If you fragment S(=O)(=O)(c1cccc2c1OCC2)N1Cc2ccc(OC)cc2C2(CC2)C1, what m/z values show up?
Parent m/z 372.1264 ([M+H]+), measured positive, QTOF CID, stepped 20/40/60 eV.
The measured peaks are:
moz: [91.055,115.055,119.050,130.075,141.071,158.074,160.077,173.096,183.012,188.108,212.038,372.127]
i: [32,19,22,10,14,60,27,100,38,40,19,21]
ann: ["C7H7+","C9H7+","C8H7O+","C10H10+",null,null,null,"C12H13O+",null,null,null,"C20H22NO4S+"]
Ion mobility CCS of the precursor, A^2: 182.2
